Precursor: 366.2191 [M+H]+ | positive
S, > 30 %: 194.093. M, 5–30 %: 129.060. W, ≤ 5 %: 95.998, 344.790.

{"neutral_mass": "365.2103", "formula": "C22H27N3O2", "fragments": "194.093 C9H12N3O2+", "smiles": "Cc1cc(-c2nnc(CNC3CC(C)(C)CCc4ccccc43)o2)c(C)o1", "instrument": "Bruker timsTOF Pro 2", "collision_energy": "20 eV", "ccs": "271.9"}
